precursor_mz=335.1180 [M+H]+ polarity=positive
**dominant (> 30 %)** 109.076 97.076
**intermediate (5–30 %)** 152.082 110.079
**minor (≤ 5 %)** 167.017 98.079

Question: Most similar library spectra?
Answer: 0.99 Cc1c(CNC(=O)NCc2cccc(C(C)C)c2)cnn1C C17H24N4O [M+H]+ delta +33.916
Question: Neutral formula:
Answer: C15H18N4O3S
Question: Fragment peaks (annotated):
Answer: 152.082 C7H10N3O+, 109.076 C6H9N2+, 97.076 C5H9N2+
Question: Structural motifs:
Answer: sulfone; urea; benzene ring; pyrazole
Question: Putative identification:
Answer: 3-[(1,5-dimethyl-1H-pyrazol-4-yl)methyl]-1-(1,1-dioxo-2,3-dihydro-1lambda6-benzothiophen-3-yl)urea
Question: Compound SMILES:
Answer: Cc1c(CNC(=O)NC2CS(=O)(=O)c3ccccc32)cnn1C
Question: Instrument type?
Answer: Bruker timsTOF Pro 2
Question: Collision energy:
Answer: 40 eV
Question: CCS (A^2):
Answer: 174.3
